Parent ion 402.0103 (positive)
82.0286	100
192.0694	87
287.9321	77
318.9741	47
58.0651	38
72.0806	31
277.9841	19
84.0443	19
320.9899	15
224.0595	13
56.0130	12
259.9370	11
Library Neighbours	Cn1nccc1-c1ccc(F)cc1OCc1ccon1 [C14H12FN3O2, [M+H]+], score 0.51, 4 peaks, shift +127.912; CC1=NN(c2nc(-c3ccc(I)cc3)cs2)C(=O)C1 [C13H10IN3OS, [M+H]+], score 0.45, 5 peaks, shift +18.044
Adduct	[M+H]+
Formula	C14H13FIN3O2
Smiles	CNc1cc(=O)n(C2CC2)c(=O)n1-c1ccc(I)cc1F
Instrument	Orbitrap ID-X
Collision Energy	NCE 45%
